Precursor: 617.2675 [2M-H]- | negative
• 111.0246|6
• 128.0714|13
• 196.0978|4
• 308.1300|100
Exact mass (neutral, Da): 309.1376
Write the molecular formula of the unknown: C16H20FNO4
Annotated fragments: 308.1300 C16H19FNO4-, 128.0714 C6H10NO2-, 111.0246 C6H4FO-
Canonical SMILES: CC1(C(=O)O)CCN(C(=O)CCCOc2ccc(F)cc2)C1
Which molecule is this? 1-[4-(4-fluorophenoxy)butanoyl]-3-methylpyrrolidine-3-carboxylic acid
MS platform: Bruker timsTOF Pro 2
Energy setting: 40 eV
Collision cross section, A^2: 243.4
